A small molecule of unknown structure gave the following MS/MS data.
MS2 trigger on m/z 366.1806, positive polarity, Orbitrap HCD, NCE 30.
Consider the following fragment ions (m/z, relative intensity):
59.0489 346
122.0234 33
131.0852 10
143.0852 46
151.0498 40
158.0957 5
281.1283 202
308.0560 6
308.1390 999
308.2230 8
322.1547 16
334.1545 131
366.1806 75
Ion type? [M+H]+. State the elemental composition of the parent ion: C21H24N3O3+. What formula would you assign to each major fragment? 308.1390 C18H18N3O2+; 281.1283 C17H17N2O2+; 59.0489 C3H7O+. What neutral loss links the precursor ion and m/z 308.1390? C3H6O. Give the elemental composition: C21H23N3O3. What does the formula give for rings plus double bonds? 12. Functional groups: amide; methoxy; nitrile; benzene ring; pyridine; piperidine. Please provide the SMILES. COCCOc1cc(C(=O)N2CCC(C#N)(c3ccccc3)CC2)ccn1.
